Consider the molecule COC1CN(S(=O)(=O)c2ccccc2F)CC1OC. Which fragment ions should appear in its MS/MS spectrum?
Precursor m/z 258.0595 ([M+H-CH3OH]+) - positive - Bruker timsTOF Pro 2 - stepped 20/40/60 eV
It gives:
74.0163 52
75.0237 29
95.0298 100
98.0604 62
99.0698 7
108.9844 5
112.0309 6
158.9913 91
191.0173 7
226.0338 41
258.0597 21
Collision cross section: 144.7
